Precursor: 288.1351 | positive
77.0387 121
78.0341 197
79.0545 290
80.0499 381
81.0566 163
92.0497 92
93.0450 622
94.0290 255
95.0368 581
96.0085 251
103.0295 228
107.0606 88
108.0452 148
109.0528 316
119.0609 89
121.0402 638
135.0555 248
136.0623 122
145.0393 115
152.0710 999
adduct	[M+H]+
neutral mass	287.1270
formula	C15H17N3O3
fragments	152.0710 C8H10NO2+; 121.0402 C6H5N2O+; 109.0528 C6H7NO+; 96.0085 C4H2NO2+; 95.0368 C5H5NO+; 94.0290 C5H4NO+; 93.0450 C5H5N2+; 80.0499 C5H6N+
groups	amide, pyridine
smiles	CC(C)(C)c1cc(C(=O)N2CCOc3ncccc32)no1
instrument	Bruker timsTOF Pro 2
collision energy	60 eV
ccs	171.8
